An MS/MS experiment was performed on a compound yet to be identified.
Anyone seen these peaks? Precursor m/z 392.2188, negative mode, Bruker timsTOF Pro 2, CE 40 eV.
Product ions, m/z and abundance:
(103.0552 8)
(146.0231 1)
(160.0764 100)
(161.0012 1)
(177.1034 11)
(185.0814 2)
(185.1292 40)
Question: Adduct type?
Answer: [M+HCOO]-
Question: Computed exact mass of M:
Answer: 347.2209
Question: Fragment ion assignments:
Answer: 185.1292 C9H17N2O2-, 177.1034 C10H13N2O-, 160.0764 C10H10NO-
Question: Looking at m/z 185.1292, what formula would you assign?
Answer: C9H17N2O2-
Question: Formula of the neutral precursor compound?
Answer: C19H29N3O3
Question: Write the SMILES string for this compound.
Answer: CNC(=O)c1cccc(CCNC(=O)NCC2CC(C)OC(C)C2)c1
